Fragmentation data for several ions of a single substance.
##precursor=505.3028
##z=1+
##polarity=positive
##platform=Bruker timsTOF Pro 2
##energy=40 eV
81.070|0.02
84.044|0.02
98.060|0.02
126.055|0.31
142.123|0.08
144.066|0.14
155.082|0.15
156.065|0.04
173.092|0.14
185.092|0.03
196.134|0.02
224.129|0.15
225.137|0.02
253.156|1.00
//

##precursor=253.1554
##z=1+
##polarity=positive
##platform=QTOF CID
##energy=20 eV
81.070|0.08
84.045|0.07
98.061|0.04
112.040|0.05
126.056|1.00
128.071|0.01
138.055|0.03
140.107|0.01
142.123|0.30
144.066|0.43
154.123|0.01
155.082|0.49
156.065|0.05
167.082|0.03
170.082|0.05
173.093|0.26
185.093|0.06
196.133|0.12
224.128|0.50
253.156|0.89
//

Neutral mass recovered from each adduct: 252.1478 from 505.3028 as [2M+H]+, 252.1481 from 253.1554 as [M+H]+.
Q: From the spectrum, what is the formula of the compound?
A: C13H20N2O3
Q: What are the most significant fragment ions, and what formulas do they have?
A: from the [M+H]+ precursor, 224.128 C12H18NO3+, 155.082 C7H11N2O2+, 144.066 C6H10NO3+, 142.123 C8H16NO+, 126.056 C6H8NO2+
Q: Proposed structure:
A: O=C1CC(C(=O)N2CCOCC2C2CCC2)CN1
